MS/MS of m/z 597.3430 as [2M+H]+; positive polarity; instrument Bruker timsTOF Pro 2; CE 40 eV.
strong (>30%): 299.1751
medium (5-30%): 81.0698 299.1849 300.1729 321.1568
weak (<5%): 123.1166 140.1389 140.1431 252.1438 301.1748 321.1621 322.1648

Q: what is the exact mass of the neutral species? 298.1681
Composition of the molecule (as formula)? C18H22N2O2
Which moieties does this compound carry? amide, benzene ring
Canonical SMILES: O=C(Cc1noc2ccccc12)NCCC1CC2CCC1C2
Exam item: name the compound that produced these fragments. 2-(1,2-benzoxazol-3-yl)-N-(2-{bicyclo[2.2.1]heptan-2-yl}ethyl)acetamide
